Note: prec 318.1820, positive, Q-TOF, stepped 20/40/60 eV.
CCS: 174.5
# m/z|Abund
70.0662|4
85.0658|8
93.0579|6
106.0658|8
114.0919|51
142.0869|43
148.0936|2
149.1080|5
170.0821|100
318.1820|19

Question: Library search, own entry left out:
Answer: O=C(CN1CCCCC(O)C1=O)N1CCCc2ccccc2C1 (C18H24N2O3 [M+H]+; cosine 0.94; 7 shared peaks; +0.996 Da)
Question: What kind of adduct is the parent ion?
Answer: [M+H]+
Question: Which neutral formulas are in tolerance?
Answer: C9H25ClFN7O2 (+1.6 ppm), C17H23N3O3 (+2.5 ppm), C14H27ClF3NO (+4.4 ppm), C12H24ClN7O (+5.2 ppm), C17H26ClF2N (+8.0 ppm); 22 CHNOPSFCl formulas within 10 ppm
Question: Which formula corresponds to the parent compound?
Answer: C17H23N3O3
Question: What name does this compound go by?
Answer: N-cyclopropyl-2-(3-hydroxy-2-oxoazepan-1-yl)-N-[(pyridin-4-yl)methyl]acetamide
Question: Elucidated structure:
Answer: O=C1C(O)CCCCN1CC(=O)N(Cc1ccncc1)C1CC1
